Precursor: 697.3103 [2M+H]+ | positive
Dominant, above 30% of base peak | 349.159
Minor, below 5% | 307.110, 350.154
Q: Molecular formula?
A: C18H24N2O3S
Q: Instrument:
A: Bruker timsTOF Pro 2
Q: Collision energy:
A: 20/40/60 eV combined
Q: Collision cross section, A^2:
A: 268.0
